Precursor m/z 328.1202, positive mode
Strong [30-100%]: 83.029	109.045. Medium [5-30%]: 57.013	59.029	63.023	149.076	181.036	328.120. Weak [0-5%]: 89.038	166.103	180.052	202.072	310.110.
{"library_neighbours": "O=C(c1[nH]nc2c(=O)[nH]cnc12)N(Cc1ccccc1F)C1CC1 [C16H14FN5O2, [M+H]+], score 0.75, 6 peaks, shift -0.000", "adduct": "[M+H]+", "formula": "C16H14FN5O2", "fragments": "149.076 C10H10F+, 109.045 C7H6F+, 89.038 C7H5+", "diagnostic_ions": "109.045 = fluorobenzyl", "smiles": "O=C(c1[nH]nc2nc[nH]c(=O)c12)N(Cc1ccccc1F)C1CC1", "instrument": "Orbitrap ID-X, MSn scans merged into one pseudo-MS2", "collision_energy": "merged NCE 20/30/40/60"}
